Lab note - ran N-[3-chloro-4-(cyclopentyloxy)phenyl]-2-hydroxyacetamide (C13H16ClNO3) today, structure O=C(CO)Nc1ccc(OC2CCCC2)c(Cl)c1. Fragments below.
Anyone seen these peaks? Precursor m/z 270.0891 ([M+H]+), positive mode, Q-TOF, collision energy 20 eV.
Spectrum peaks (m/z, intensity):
{108.0445, 4} C6H6NO+|{144.0215, 64} C6H7ClNO+|{148.0401, 20} C8H6NO2+|{149.0477, 34} C8H7NO2+|{156.0216, 3} C7H7ClNO+|{184.0146, 6}|{202.0273, 100} C8H9ClNO3+|{270.0899, 21} C13H17ClNO3+
